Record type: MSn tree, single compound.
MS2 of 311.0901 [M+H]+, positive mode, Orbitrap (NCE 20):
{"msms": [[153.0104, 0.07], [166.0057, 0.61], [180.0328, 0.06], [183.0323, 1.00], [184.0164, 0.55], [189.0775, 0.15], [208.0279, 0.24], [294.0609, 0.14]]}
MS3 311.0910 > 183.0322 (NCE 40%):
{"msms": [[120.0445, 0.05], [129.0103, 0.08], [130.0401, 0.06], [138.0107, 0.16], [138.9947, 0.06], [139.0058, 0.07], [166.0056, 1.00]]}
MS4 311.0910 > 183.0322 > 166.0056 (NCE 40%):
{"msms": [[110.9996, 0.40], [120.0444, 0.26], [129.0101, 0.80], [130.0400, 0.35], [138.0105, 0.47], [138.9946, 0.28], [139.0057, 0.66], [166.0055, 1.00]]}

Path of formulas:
C13H16ClN4O3+ -(C5H8N2O2)-> C8H8ClN2O+ -(H3N)-> C8H5ClNO+
From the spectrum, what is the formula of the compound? C13H15ClN4O3. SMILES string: COCCc1nc(CNc2ccc(Cl)cc2C(N)=O)no1.
